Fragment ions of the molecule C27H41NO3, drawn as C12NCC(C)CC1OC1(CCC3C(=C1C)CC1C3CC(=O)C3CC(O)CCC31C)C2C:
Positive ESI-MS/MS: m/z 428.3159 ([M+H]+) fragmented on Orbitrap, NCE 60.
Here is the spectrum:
<pre>
m/z 44.0494 intensiteit 3 C2H6N+
m/z 55.0541 intensiteit 13 C4H7+
m/z 67.0541 intensiteit 13 C5H7+
m/z 70.0650 intensiteit 18 C4H8N+
m/z 81.0697 intensiteit 4 C6H9+
m/z 84.0806 intensiteit 7 C5H10N+
m/z 85.0646 intensiteit 5 C5H9O+
m/z 95.0854 intensiteit 4 C7H11+
m/z 96.0806 intensiteit 4 C6H10N+
m/z 98.0963 intensiteit 100 C6H12N+
m/z 107.0491 intensiteit 15 C7H7O+
m/z 109.1011 intensiteit 11 C8H13+
m/z 114.0913 intensiteit 12 C6H12NO+
m/z 133.1011 intensiteit 2 C10H13+
m/z 157.1014 intensiteit 3 C12H13+
</pre>
